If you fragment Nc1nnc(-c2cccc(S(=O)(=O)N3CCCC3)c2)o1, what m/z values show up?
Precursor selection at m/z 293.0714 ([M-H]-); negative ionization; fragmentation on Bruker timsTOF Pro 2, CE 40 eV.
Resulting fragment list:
{134.028, 1.00} = C4H8NO2S-,
{159.044, 0.41},
{118.030, 0.10},
{64.971, 0.06} = HO2S-,
{82.005, 0.06} = C2N3O-,
{181.991, 0.04},
{63.963, 0.04} = O2S-,
{139.993, 0.02}
CCS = 165.7
